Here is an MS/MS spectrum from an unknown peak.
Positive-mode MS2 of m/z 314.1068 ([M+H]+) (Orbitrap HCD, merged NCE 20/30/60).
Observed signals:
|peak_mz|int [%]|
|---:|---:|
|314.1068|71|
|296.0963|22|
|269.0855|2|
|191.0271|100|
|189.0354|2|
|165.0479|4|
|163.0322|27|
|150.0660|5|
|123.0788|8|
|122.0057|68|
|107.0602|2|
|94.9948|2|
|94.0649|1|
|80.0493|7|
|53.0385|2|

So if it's [M+H]+, the molecule itself is 314.1068 - 1.0073 = 313.0995 Da.
Against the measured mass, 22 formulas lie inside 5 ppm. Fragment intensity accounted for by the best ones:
C14H17ClFN3O2 +0.6 ppm, 71%
C15H15N5OS -0.7 ppm, 100%
C12H16FN5O2S -4.3 ppm, 91%
Preferred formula C15H15N5OS -- -0.7 ppm, RDBE 11, strongest fragment support.
The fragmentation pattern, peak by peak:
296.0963 C15H14N5S+, loss of water (H2O)
191.0271 C9H7N2OS+, loss of C6H9N3
163.0322 C8H7N2S+, loss of C7H9N3O
150.0660 C7H8N3O+, loss of C8H8N2S
123.0788 C6H9N3+, loss of C9H7N2OS
Cleaved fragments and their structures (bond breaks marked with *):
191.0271 *C(=O)c1cc(-c2cccs2)nn1C
163.0322 *c1cc(-c2cccs2)nn1C
150.0660 *C(=O)NCc1cc(C)ncn1
123.0788 *NCc1cc(C)ncn1
The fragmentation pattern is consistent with C(NC(=O)c1cc(-c2cccs2)nn1C)c1cc(C)ncn1, formula C15H15N5OS.
